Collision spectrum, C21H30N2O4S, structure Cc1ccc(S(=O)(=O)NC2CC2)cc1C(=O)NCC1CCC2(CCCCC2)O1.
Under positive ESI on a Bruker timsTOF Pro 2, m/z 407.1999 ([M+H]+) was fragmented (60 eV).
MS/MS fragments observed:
MEDIUM: 77.038 79.054 89.038 93.070 128.062 129.070 131.086 146.097 164.017 183.011 | TALL: 90.046 91.054 118.042 130.067 131.073 238.054
